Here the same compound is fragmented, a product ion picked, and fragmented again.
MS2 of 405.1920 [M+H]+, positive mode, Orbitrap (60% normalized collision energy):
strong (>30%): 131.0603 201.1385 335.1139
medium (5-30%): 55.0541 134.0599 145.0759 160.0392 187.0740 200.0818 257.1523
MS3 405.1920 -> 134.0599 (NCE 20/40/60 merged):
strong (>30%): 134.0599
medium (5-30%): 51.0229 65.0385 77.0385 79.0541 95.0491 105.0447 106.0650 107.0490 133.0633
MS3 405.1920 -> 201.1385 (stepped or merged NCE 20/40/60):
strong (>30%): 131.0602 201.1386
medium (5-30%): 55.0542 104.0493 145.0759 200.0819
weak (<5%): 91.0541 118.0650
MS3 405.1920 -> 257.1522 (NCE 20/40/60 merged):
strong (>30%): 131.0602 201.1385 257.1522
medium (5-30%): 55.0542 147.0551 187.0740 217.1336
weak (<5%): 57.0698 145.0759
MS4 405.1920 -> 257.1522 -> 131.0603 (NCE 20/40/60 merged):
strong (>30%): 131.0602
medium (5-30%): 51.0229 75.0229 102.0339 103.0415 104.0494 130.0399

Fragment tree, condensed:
C23H25N4O3+ -(C15H17N3O2)-> C8H8NO+
C23H25N4O3+ -(C8H6NO2)-> C15H19N3O+ -(C7H12NO)-> C8H7N2+
Formula	C23H24N4O3
Smiles	CC1CCN(c2ccc(-c3noc(CN4C(=O)COc5ccccc54)n3)cc2)CC1
Name	4-({3-[4-(4-METHYLPIPERIDIN-1-YL)PHENYL]-1,2,4-OXADIAZOL-5-YL}METHYL)-3,4-DIHYDRO-2H-1,4-BENZOXAZIN-3-ONE
